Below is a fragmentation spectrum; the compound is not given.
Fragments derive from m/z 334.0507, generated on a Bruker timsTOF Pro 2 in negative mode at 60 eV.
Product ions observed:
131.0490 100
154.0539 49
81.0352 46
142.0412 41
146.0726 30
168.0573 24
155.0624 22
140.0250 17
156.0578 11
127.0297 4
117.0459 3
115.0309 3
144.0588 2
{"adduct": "[M-H]-", "formula": "C14H13N3O5S", "smiles": "C(#N)c1ccc(NC)c(NS(=O)(=O)c2cc(C(=O)O)oc2C)c1"}
